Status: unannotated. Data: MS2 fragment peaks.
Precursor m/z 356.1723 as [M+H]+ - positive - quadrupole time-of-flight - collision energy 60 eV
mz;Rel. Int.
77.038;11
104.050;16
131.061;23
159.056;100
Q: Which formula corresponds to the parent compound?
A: C18H21N5O3
Q: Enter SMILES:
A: Cc1ccn2ncc(C(=O)N3CCCC(O)(Cc4nc(C)no4)C3)c2c1
Q: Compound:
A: 3-[(3-methyl-1,2,4-oxadiazol-5-yl)methyl]-1-{5-methylpyrazolo[1,5-a]pyridine-3-carbonyl}piperidin-3-ol
